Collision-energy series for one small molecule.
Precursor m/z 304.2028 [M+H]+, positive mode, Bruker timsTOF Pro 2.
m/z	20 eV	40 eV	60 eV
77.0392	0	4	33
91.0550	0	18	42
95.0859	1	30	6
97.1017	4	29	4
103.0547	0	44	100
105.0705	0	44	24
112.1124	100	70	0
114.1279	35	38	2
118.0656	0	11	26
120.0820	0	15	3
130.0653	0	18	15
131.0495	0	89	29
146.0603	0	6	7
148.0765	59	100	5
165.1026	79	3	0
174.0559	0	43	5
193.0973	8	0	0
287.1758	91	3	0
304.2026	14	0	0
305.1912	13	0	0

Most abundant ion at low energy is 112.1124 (C7H14N+); at high energy it is 103.0547 (C8H7+).
1. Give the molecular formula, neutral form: C17H25N3O2
2. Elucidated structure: NC(=O)c1cccc(CCNC(=O)NCCC2CCCC2)c1
3. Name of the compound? 3-(2-{[(2-cyclopentylethyl)carbamoyl]amino}ethyl)benzamide
